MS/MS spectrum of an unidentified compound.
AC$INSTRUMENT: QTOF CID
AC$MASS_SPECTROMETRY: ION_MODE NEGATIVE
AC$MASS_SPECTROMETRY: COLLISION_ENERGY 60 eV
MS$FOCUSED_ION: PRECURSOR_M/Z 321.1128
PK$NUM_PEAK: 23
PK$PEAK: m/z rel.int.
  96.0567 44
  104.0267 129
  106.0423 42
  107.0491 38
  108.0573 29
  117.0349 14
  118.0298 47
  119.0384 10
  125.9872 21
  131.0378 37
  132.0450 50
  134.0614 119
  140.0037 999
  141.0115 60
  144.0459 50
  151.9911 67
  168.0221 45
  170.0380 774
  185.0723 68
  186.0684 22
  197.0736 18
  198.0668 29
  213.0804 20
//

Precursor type [M-H]-; M(neutral) = 321.1128 + 1.0073 = 322.1201 Da.
Accurate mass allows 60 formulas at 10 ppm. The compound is C15H19ClN4O2 (+1.3 ppm, 8 rings plus double bonds).
My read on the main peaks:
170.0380 C8H9ClNO-, loss of C7H9N3O
168.0221 C8H7ClNO-, loss of C7H11N3O
151.9911 C7H3ClNO-, loss of C8H15N3O
141.0115 C7H6ClO-, loss of C8H12N4O
134.0614 C8H8NO-, loss of C7H10ClN3O
132.0450 C8H6NO-, loss of C7H12ClN3O
118.0298 C7H4NO-, loss of C8H14ClN3O
The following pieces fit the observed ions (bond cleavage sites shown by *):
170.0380 *N(C)Cc1cc(O)ccc1Cl
168.0221 *N(C)Cc1cc(O)ccc1Cl
151.9911 *N(*)Cc1cc(O)ccc1Cl
141.0115 *Cc1cc(O)ccc1Cl
Compound: 4-chloro-3-{[methyl({5H,6H,8H,9H-[1,2,4]triazolo[4,3-d][1,4]oxazepin-3-yl}methyl)amino]methyl}phenol. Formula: C15H19ClN4O2. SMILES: CN(Cc1cc(O)ccc1Cl)Cc1nnc2n1CCOCC2.
